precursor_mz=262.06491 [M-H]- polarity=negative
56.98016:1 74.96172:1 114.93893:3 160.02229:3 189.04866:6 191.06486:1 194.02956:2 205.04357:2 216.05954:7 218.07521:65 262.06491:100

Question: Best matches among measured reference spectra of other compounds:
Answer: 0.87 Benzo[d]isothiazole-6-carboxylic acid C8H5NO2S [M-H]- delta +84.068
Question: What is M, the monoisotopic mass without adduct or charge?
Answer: 263.0728
Question: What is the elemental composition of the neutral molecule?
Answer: C12H13N3O2S
Question: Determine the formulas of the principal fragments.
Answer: 218.07521 C11H12N3S-; 216.05954 C11H10N3S-; 189.04866 C10H9N2S-; 160.02229 C9H6NS-
Question: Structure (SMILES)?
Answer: O=C(O)CNc1ncnc2sc3c(c12)CCCC3
Question: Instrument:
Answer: Orbitrap ID-X
Question: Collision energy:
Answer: NCE 20%
